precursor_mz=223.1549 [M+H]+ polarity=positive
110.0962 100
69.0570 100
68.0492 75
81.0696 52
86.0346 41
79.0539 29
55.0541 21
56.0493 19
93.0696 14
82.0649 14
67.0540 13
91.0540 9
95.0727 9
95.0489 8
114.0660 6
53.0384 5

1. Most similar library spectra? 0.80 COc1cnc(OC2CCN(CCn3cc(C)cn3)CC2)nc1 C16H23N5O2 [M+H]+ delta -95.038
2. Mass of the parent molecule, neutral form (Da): 222.1481
3. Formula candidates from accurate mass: C11H18N4O (-2.0 ppm), C10H22O5 (+4.1 ppm)
4. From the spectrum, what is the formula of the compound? C11H18N4O
5. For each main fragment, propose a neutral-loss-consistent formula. 110.0962 C7H12N+, 86.0346 C2H4N3O+, 81.0696 C6H9+, 79.0539 C6H7+, 69.0570 C4H7N+, 68.0492 C4H6N+, 56.0493 C3H6N+, 55.0541 C4H7+
6. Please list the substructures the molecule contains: secondary amine, pyrrolidine
7. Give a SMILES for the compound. CCn1c(C2NCCC2C2CC2)n[nH]c1=O
8. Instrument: Orbitrap ID-X
9. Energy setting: 60% (normalized)
